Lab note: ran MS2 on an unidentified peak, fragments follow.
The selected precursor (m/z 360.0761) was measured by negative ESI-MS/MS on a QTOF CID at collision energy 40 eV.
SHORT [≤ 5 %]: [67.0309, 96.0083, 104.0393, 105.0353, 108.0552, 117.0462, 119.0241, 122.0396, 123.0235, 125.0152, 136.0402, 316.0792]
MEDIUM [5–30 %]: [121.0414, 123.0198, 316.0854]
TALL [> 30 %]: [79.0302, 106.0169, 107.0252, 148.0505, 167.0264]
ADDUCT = [M-H]-
FORMULA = C17H16ClN3O4
SMILES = CC1C(c2cccc(Cl)c2)OCCN1C(=O)c1cnc(C(=O)O)cn1
